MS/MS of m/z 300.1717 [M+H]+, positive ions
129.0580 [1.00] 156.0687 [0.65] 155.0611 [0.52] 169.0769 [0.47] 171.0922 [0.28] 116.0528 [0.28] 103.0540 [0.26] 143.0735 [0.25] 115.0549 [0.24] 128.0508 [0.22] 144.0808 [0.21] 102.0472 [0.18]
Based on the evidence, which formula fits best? C17H21N3O2
Can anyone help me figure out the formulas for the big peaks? 171.0922 C11H11N2+, 169.0769 C11H9N2+, 156.0687 C10H8N2+, 155.0611 C10H7N2+, 129.0580 C9H7N+
Any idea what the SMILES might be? CN(C)c1cc(C(=O)N2CCCC2CO)nc2ccccc12
Which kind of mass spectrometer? Bruker timsTOF Pro 2
Collision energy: 60 eV
